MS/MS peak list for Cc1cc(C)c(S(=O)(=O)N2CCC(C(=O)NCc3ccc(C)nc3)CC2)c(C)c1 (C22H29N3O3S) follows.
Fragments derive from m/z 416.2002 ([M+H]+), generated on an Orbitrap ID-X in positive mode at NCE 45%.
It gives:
106.0649|1000 <C7H8N+>,
119.0853|928 <C9H11+>,
137.0959|836,
123.0915|345 <C7H11N2+>,
147.0915|339 <C9H11N2+>,
82.0649|336 <C5H8N+>,
183.0475|215 <C9H11O2S+>,
107.0726|111 <C7H9N+>,
162.0788|90 <C9H10N2O+>,
177.1022|89 <C10H13N2O+>,
121.0760|76 <C7H9N2+>,
266.1219|68 <C14H20NO2S+>
